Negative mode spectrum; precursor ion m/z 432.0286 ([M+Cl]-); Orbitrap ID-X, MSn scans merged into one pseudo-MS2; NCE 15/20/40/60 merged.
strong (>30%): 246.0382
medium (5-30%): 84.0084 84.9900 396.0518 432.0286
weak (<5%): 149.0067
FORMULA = C18H14F3NO4S
FRAGMENTS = 396.0518 C18H13F3NO4S-, 246.0382 C16H8NS-, 84.9900 CF3O-
NEUTRAL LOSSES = ClH (hydrogen chloride) to 396.0518
RDBE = 11
SMILES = O=C(NCC(O)c1ccc(-c2cccs2)o1)c1ccc(OC(F)(F)F)cc1
